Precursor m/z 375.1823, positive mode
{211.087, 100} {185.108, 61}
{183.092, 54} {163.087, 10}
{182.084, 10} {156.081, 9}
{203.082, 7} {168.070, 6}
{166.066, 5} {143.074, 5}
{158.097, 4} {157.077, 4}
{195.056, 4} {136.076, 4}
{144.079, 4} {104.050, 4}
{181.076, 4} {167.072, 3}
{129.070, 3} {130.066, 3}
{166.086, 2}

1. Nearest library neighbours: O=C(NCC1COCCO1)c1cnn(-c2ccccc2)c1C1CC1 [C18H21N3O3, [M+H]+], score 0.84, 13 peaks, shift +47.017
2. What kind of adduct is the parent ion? [M+H]+
3. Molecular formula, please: C22H22N4O2
4. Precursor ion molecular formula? C22H23N4O2+
5. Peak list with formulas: 211.087 C13H11N2O+; 185.108 C12H13N2+; 183.092 C12H11N2+
6. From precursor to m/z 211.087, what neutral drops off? C9H12N2O
7. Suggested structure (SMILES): CN1CCOc2ccc(NC(=O)c3cnn(-c4ccccc4)c3C3CC3)cc21
8. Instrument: Bruker timsTOF Pro 2
9. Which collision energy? 40 eV
10. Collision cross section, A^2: 195.7
